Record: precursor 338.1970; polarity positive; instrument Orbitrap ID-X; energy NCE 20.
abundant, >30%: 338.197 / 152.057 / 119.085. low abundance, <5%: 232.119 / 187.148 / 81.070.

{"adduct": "[M+H]+", "neutral_mass": "337.1903", "formula": "C19H23N5O", "smiles": "Cc1ccc(C2(CNc3nc4[nH]ncc4c(=O)[nH]3)CCCC2)c(C)c1"}
